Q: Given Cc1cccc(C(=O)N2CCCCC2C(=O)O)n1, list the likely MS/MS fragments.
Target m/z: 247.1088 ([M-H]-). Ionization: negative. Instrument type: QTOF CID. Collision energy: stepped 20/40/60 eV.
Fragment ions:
247.109 100 C13H15N2O3-
173.109 93 C11H13N2-
175.124 78 C11H15N2-
82.067 32 C5H8N-
92.051 26 C6H6N-
CCS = 162.5
